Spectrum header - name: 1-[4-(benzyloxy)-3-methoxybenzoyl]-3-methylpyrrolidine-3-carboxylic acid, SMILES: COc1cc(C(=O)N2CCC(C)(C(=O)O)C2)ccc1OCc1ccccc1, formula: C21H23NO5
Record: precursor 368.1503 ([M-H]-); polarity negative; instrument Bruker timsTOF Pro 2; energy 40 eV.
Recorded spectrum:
122.036 2
150.032 2
163.027 38
178.051 100
217.074 4
232.098 8
CCS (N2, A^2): 204.9
